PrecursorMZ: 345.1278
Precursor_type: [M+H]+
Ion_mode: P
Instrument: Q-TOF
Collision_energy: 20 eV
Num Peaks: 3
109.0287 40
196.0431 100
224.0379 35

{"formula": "C18H20N2O3S", "smiles": "Cc1ccoc1C(=O)N1CSCC1C(=O)Nc1cccc(C)c1C"}
